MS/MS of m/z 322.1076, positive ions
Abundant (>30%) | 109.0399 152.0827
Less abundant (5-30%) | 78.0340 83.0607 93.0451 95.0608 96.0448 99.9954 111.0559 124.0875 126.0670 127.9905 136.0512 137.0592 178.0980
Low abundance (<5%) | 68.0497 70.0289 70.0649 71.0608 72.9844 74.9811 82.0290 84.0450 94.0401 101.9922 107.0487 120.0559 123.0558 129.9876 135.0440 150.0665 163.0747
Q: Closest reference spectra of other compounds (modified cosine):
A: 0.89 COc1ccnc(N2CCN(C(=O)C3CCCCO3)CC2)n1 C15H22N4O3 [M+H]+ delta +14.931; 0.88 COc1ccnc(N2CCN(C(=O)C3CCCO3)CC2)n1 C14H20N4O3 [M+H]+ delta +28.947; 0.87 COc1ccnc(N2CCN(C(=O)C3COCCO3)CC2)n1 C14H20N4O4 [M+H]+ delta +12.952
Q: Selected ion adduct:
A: [M+H]+
Q: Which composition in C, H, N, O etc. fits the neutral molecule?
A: C14H16ClN5O2
Q: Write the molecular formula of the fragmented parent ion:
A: C14H17ClN5O2+
Q: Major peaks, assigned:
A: 152.0827 C7H10N3O+, 109.0399 C5H5N2O+, 95.0608 C5H7N2+
Q: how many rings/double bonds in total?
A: 9
Q: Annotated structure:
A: COc1ccnc(N2CCN(C(=O)c3cc(Cl)c[nH]3)CC2)n1
Q: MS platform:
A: Bruker timsTOF Pro 2
Q: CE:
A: 60 eV
Q: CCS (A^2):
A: 174.4
